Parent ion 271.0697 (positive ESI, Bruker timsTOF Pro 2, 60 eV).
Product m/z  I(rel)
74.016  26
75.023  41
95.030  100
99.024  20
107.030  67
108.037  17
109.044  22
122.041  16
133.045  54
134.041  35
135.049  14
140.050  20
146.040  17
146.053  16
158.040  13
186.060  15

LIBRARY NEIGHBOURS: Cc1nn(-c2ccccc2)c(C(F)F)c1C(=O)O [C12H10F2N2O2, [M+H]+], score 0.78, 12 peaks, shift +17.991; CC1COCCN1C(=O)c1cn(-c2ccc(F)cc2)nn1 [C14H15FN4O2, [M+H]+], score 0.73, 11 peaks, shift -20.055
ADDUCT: [M+H]+
CANDIDATE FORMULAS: C9H11ClN6O2 (-2.9 ppm), C12H9F3N2O2 (+3.0 ppm), C8H16FN2O3PS (+7.8 ppm); 32 CHNOPSFCl formulas within 10 ppm
FORMULA: C12H9F3N2O2
FRAGMENTS: 158.040 C10H5FN+, 109.044 C7H6F+, 95.030 C6H4F+, 75.023 C6H3+
DIAGNOSTIC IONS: 109.044 = fluorobenzyl
SMILES: Cc1nn(-c2cccc(F)c2)c(C(F)F)c1C(=O)O
NAME: 5-(difluoromethyl)-1-(3-fluorophenyl)-3-methyl-1H-pyrazole-4-carboxylic acid
